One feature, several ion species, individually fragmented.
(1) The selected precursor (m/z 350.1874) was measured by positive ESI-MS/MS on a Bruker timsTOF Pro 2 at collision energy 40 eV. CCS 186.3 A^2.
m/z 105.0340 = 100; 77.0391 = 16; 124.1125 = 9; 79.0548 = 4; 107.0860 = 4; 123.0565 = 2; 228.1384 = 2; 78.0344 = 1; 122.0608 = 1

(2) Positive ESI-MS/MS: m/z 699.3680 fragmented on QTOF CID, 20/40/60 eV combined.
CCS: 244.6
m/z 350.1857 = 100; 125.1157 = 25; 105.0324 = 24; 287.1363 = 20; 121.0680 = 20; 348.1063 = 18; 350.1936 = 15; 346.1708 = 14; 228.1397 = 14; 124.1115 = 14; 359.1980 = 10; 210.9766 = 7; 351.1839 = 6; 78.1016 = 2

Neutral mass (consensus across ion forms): 349.1801 from 350.1874 as [M+H]+, 349.1804 from 699.3680 as [2M+H]+
Formula	C21H23N3O2
Fragments	from the [2M+H]+ precursor, 350.1857 C21H24N3O2+, 228.1397 C15H18NO+, 124.1115 C8H14N+, 105.0324 C7H5O+
Smiles	O=C(NC12CCCC1N(C(=O)c1ccccc1)CCC2)c1cccnc1
